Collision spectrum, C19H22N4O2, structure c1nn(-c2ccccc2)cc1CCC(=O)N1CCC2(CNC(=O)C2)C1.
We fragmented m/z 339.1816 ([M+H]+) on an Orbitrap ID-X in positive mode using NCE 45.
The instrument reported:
small, below 5%	112.0757 [C6H10NO+] / 124.0757 [C7H10NO+] / 145.0760 [C9H9N2+] / 105.0698
large, above 30% of base peak	157.0760 [C10H9N2+] / 141.1022 [C7H13N2O+] / 199.0866 [C12H11N2O+]
